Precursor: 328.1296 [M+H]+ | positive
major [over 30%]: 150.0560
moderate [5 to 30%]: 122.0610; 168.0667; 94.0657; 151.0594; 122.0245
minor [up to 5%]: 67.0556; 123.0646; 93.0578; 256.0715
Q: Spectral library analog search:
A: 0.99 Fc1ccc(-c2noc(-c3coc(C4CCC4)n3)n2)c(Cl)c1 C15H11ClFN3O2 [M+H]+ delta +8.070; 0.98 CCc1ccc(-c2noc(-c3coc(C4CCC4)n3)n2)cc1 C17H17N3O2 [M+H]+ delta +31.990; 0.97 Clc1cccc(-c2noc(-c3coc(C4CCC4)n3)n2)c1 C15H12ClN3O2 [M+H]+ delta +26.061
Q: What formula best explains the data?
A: C17H17N3O4
Q: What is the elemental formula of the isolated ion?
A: C17H18N3O4+
Q: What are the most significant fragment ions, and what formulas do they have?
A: 122.0610 C7H8NO+; 94.0657 C6H8N+
Q: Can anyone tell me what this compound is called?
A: 5-(2-cyclobutyl-1,3-oxazol-4-yl)-3-(3,4-dimethoxyphenyl)-1,2,4-oxadiazole
Q: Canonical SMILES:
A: COc1ccc(-c2noc(-c3coc(C4CCC4)n3)n2)cc1OC
Q: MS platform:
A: Bruker timsTOF Pro 2
Q: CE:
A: 40 eV
Q: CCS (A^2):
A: 182.8
